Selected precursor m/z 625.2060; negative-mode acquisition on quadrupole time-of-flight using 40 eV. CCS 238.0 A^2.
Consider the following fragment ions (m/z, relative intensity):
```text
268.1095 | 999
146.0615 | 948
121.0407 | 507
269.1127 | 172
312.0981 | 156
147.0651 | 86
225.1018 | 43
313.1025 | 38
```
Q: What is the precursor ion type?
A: [2M-H]-
Q: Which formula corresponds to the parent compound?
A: C16H15N3O4
Q: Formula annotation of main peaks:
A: 268.1095 C15H14N3O2-, 146.0615 C9H8NO-, 121.0407 C6H5N2O-
Q: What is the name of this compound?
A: 6-[(1-carbamoyl-2-phenylethyl)carbamoyl]pyridine-2-carboxylic acid
Q: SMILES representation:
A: NC(=O)C(Cc1ccccc1)NC(=O)c1cccc(C(=O)O)n1
